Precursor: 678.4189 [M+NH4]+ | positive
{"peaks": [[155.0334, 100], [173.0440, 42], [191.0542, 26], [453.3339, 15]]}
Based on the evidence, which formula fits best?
C37H56O10
MS2 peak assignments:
453.3339 C30H45O3+, 191.0542 C7H11O6+, 173.0440 C7H9O5+, 155.0334 C7H7O4+
Class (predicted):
Lipids and lipid-like molecules / Prenol lipids
Predicted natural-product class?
Terpenoids; Triterpenoids
What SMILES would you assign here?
COC(=O)C1OC(OC2CCC3(C)C(CCC4(C)C3CC=C3C5CC(C)(C)CCC5(C(=O)O)CCC34C)C2(C)C=O)C(O)C(O)C1O
Give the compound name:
gypsogenin-3-O-glucuronide
Organism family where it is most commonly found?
Caryophyllaceae
Instrument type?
Orbitrap ID-X
Energy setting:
NCE 20%
